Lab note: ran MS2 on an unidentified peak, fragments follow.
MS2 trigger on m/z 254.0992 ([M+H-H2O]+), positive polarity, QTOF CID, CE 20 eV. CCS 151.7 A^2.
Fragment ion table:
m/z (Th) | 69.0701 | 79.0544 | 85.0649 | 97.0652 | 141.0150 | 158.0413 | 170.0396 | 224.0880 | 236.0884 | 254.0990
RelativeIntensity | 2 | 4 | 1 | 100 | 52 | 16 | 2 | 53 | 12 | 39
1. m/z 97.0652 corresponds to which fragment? C6H9O+
2. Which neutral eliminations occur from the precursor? CH2O (formaldehyde) to 224.0880
3. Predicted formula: C13H15F2NO3
4. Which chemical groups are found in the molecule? amide, alcohol, benzene ring, aryl fluoride
5. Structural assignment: O=C(NCC1(O)CCOCC1)c1cc(F)ccc1F
